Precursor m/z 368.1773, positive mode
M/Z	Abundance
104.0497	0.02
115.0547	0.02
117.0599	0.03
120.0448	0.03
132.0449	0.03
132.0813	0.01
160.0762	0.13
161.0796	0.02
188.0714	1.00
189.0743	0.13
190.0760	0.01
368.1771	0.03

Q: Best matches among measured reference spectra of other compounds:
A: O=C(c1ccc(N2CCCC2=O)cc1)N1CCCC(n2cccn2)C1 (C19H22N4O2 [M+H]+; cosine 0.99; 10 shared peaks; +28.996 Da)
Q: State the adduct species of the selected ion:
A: [M+H]+
Q: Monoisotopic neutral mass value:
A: 367.1696
Q: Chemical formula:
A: C21H22FN3O2
Q: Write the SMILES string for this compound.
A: O=C(c1ccc(N2CCCC2=O)cc1)N1CCN(c2ccccc2F)CC1
Q: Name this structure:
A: 1-{4-[4-(2-fluorophenyl)piperazine-1-carbonyl]phenyl}pyrrolidin-2-one
Q: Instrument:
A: Bruker timsTOF Pro 2
Q: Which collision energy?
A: 20/40/60 eV combined
Q: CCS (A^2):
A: 195.3
